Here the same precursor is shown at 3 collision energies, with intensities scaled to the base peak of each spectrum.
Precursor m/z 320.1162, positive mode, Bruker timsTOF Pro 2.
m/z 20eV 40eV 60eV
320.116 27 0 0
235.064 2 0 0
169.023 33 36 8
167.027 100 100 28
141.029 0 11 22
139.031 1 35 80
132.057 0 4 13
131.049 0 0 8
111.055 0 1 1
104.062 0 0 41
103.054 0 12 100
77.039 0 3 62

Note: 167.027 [C9H8ClO+] is the top peak at low CE, replaced by 103.054 [C8H7+] once the energy is high.
1. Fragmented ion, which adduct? [M+H]+
2. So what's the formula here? C16H18ClN3O2
3. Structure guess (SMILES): OC1CC(NCc2cc(Cl)cc3c2OCC3)C1n1cccn1
